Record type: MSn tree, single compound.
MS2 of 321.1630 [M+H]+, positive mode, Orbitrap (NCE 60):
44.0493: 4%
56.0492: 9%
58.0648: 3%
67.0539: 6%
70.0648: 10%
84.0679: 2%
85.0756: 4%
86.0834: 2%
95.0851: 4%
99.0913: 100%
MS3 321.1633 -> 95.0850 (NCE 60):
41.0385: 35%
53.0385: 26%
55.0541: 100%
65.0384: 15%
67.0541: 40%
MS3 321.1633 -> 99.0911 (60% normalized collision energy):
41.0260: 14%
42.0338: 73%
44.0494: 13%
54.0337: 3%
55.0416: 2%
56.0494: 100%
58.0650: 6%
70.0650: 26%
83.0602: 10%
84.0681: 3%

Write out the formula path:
C17H25N2O2S+ -(C10H14N2O2S)-> C7H11+
C17H25N2O2S+ -(C12H14O2S)-> C5H11N2+
Q: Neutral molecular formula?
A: C17H24N2O2S
Q: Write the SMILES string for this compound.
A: O=S(=O)(c1ccccc1)N1CCN(CC2CC=CCC2)CC1
